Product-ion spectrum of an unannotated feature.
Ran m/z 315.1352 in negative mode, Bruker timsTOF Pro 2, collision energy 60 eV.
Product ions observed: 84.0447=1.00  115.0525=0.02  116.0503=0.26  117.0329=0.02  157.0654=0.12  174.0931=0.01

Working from [M-H]-: M = 315.1352 + 1.0073 = 316.1425 Da.
Elemental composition C17H20N2O4 (+0.5 ppm, RDBE 9), picked from 47 formulas within 10 ppm.
Candidate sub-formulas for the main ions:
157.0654 C11H9O-, loss of C6H10N2O3
116.0503 C8H6N-, loss of C9H13NO4
84.0447 C4H6NO-, loss of C13H13NO3
Annotated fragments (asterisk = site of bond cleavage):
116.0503 *Cc1ccccc1CN*
84.0447 *N1CCCC1=O
All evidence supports C17H20N2O4 with the connectivity O=C1CCCN1Cc1ccccc1CNC(=O)C1(C(=O)O)CC1.
